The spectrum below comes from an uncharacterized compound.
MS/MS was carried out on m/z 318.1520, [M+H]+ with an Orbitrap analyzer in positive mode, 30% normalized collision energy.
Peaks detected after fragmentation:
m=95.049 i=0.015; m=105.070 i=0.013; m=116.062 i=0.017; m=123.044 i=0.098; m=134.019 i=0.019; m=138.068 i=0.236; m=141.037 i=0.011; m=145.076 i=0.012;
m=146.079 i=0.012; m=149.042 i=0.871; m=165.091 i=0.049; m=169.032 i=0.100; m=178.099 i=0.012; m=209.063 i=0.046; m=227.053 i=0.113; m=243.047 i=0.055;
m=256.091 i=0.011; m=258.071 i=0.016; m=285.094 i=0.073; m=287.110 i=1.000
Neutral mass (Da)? 317.1449
Which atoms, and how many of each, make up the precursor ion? C18H24NO2S+
Identify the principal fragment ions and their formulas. 287.110 C17H19O2S+; 149.042 C9H9S+; 138.068 C8H10O2+
Interpret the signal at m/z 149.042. C9H9S+
Which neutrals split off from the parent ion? CH5N (methylamine) to 287.110
Based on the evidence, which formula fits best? C18H23NO2S
Unsaturation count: 8
Please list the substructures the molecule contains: methoxy; secondary amine; benzene ring
SMILES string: c1cc(OC)c(OC)cc1Sc1ccccc1CC(C)NC
